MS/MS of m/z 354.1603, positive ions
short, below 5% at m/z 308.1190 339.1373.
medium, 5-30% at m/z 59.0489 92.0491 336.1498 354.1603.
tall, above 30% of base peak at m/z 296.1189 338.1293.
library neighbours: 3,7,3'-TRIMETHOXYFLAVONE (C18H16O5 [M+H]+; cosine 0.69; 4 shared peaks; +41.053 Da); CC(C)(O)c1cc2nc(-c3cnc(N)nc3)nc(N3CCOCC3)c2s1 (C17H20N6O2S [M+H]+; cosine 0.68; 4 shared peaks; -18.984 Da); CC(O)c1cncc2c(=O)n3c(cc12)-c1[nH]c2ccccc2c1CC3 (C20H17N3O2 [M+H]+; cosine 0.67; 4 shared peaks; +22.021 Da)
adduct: [M+H]+
formula: C23H19N3O
precursor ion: C23H20N3O+
smiles: n1cn(-c2cccc(-c3ccccc3C#N)c2)c2ccc(C(C)(C)O)cc12
instrument: Orbitrap ID-X
collision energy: NCE 60%
